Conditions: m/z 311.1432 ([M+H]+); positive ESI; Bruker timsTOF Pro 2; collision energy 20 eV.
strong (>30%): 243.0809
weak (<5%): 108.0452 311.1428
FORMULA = C15H22N2O3S
SMILES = S(=O)(=O)(NCc1ccc(OC2CCCC2)nc1)C1(C)CC1
